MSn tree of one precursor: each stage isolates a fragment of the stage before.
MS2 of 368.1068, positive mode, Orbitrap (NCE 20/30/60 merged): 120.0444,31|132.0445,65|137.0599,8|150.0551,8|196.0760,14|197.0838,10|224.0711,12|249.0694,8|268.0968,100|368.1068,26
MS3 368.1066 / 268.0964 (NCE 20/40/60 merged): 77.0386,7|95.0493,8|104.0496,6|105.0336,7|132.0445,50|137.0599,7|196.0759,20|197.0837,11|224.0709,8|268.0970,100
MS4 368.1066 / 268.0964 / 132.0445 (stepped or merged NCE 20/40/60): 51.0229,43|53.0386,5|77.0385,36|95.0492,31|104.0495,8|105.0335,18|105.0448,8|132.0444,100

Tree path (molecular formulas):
C19H18N3O3S+, minus C3H4N2S gives C16H14NO3+, minus C8H8O2 gives C8H6NO+
1. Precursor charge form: [M+H]+
2. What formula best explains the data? C19H17N3O3S
3. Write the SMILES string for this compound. COc1cccc(C=Nc2ccccc2C(=O)Nc2nccs2)c1OC
